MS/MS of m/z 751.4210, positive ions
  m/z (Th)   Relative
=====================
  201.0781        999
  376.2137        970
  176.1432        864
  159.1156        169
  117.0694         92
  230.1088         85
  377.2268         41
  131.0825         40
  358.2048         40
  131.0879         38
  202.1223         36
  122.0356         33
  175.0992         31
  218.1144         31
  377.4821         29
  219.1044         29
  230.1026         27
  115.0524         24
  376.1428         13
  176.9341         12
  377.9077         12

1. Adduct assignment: [2M+H]+
2. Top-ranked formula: C22H25N5O
3. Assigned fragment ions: 376.2137 C22H26N5O+; 201.0781 C10H9N4O+; 176.1432 C12H18N+
4. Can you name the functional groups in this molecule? urea, benzene ring, pyridine, pyrrolidine, pyrazole
5. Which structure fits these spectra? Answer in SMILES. CCc1ccc(C2CCN(C(=O)Nc3ccn(Cc4ccncc4)n3)C2)cc1
6. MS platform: Bruker timsTOF Pro 2
7. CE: 60 eV
8. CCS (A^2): 281.1
